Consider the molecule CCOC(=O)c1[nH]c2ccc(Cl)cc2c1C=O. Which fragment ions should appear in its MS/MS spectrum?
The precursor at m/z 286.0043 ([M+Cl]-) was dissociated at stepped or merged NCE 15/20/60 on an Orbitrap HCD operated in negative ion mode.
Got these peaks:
250.0277 | 100 C12H9ClNO3- / 178.0055 | 85 / 142.0289 | 14
